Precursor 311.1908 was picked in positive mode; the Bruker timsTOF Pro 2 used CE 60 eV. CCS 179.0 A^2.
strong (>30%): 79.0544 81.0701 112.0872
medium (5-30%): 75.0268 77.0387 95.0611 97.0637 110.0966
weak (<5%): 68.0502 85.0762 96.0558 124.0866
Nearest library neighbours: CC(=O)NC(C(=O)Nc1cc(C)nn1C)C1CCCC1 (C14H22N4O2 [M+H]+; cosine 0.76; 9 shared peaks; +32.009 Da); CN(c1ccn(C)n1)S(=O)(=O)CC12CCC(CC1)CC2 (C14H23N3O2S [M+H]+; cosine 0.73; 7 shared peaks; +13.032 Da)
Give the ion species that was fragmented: [M+H]+
Candidate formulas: C16H32Cl2O (+1.6 ppm), C15H26N4OS (+2.6 ppm), C17H27ClN2O (+7.5 ppm), C19H28ClF (-9.1 ppm); 21 CHNOPSFCl formulas within 10 ppm
Empirical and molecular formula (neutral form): C15H26N4OS
Annotate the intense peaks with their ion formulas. 112.0872 C5H10N3+; 81.0701 C6H9+; 79.0544 C6H7+
2D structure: CCSC1CCCCC1NCC(=O)Nc1cc(C)nn1C
